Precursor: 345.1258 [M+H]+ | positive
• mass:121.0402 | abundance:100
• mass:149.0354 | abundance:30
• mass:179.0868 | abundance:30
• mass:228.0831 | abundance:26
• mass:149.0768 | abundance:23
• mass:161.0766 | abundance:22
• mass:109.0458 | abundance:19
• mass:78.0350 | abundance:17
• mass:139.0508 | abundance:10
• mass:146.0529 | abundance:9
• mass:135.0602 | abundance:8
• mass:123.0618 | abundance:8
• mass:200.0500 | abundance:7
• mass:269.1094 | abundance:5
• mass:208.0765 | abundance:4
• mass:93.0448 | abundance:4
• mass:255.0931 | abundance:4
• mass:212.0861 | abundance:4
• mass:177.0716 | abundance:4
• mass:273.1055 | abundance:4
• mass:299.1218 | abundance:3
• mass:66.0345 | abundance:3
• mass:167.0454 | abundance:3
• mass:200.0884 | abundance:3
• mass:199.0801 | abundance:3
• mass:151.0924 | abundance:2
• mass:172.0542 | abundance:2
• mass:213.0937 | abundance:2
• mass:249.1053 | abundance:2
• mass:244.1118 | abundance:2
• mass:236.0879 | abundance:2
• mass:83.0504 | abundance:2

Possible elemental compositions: C19H13FN6 (-0.1 ppm), C18H17FN2O4 (+3.7 ppm), C26H16O (-4.6 ppm), C11H14F2N8O3 (+8.2 ppm); 81 CHNOPSFCl formulas within 10 ppm. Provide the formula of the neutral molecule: C18H17FN2O4. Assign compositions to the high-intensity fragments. 179.0868 C11H12FO+, 161.0766 C11H10F+, 149.0768 C10H10F+, 121.0402 C6H5N2O+, 109.0458 C7H6F+. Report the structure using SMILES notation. O=C(NC1(c2cccc(F)c2)CCOCC1)c1ccnc(C(=O)O)c1. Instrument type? Bruker timsTOF Pro 2. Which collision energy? 40 eV.
